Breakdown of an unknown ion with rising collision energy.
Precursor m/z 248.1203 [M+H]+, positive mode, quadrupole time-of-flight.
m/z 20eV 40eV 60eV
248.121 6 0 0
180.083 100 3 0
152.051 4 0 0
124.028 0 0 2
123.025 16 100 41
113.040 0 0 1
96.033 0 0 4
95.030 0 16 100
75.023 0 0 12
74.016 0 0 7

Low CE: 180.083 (C10H11FNO+) most intense. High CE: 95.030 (C6H4F+) most intense.
{"formula": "C13H14FN3O", "smiles": "O=C(NCCCn1ccnc1)c1cccc(F)c1"}
